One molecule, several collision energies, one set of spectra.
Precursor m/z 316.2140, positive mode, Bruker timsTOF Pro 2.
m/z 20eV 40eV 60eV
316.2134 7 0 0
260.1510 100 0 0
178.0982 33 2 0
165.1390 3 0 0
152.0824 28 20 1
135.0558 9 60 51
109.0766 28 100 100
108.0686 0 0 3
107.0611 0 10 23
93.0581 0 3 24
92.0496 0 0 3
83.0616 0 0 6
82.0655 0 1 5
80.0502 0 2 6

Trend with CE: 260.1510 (C13H18N5O+) dominant early, 109.0766 (C6H9N2+) dominant late.
{"adduct": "[M+H]+", "formula": "C17H25N5O", "smiles": "Cc1nn(C(C)(C)C)cc1C(C)NC(=O)NCc1ccncc1"}
